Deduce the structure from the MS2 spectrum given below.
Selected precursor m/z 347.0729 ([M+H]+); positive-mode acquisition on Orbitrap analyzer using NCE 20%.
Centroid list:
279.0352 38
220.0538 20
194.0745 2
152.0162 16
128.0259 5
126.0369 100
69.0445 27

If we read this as [M+H]+, the neutral should be 347.0729 - 1.0073 = 346.0656 Da.
61 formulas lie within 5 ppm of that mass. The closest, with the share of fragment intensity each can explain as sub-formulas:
C16H15ClN4OS +0.3 ppm, 100%
C8H17Cl2FN8S -0.5 ppm, 100%
C15H15N4O2PS +0.8 ppm, 100%
Explained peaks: C16H15ClN4OS ties C8H17Cl2FN8S. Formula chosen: C16H15ClN4OS (+0.3 ppm, RDBE 11).
What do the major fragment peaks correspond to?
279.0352 C13H12ClN2OS+, loss of C3H4N2
220.0538 C10H10N3OS+, loss of C6H6ClN
152.0162 C7H6NOS+, loss of C9H10ClN3
128.0259 C6H7ClN+, loss of C10H9N3OS
126.0369 C6H8NS+, loss of C10H8ClN3O
69.0445 C3H5N2+, loss of C13H11ClN2OS
Output: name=1-(2-chlorophenyl)-3-[2-(1H-pyrazol-1-yl)-2-(thiophen-3-yl)ethyl]urea; formula=C16H15ClN4OS; smiles=O=C(NCC(c1ccsc1)n1cccn1)Nc1ccccc1Cl
